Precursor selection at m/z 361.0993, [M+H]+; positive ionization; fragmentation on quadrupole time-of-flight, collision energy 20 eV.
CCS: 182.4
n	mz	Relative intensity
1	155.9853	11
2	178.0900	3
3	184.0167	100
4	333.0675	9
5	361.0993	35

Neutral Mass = 360.0911
Candidate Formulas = C15H21ClN2O4S (+2.7 ppm), C24H12N2O2 (+6.0 ppm), C9H19F2N6O3PS (-6.9 ppm), C19H21O3PS (-8.0 ppm), C14H18FN2O6P (+9.4 ppm); 125 CHNOPSFCl formulas within 10 ppm
Formula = C15H21ClN2O4S
Groups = amide, sulfone, pyridine, piperidine, aryl chloride
Smiles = CCOc1ncc(C(=O)N2CCC(S(=O)(=O)CC)CC2)cc1Cl
